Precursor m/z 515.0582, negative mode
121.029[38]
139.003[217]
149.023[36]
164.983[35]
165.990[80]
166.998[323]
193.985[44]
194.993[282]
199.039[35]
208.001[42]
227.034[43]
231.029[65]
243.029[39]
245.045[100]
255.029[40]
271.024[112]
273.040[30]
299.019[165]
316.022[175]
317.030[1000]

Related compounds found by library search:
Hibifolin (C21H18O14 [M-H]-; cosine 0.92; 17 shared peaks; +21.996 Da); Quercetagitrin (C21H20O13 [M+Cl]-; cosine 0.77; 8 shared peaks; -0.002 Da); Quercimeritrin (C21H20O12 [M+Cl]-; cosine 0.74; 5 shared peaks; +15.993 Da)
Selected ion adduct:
[M+Cl]-
Candidate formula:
C21H20O13
Fragment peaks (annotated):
317.030 C15H9O8-, 316.022 C15H8O8-, 299.019 C15H7O7-, 271.024 C14H7O6-, 208.001 C9H4O6-
Classification:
Phenylpropanoids and polyketides / Flavonoids
Where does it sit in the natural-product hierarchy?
Shikimates and Phenylpropanoids / Flavonoids
Candidate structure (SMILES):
O=c1c(O)c(-c2ccc(O)c(O)c2)oc2c(OC3OC(CO)C(O)C(O)C3O)c(O)cc(O)c12
Which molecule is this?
Gossypin
Instrument:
Orbitrap ID-X
Which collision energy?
NCE 60%
